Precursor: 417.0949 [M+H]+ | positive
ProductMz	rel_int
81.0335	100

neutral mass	416.0864
formula	C20H20N2O4S2
rdbe	12
smiles	CC1CCc2c(sc3nc(SC4CCOC4=O)n(Cc4ccco4)c(=O)c23)C1
instrument	Bruker timsTOF Pro 2
collision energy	60 eV
ccs	195.5
